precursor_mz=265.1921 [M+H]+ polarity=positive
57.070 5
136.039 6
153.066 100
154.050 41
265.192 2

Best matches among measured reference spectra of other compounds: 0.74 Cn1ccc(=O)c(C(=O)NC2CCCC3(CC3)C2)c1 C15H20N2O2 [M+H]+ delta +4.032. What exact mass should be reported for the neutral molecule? 264.1838. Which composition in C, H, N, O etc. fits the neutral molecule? C15H24N2O2. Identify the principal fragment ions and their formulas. 153.066 C7H9N2O2+; 136.039 C7H6NO2+; 57.070 C4H9+. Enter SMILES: CC(C)(C)CC(C)(C)NC(=O)c1ncoc1C1CC1. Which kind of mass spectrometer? Orbitrap ID-X. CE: NCE 15.
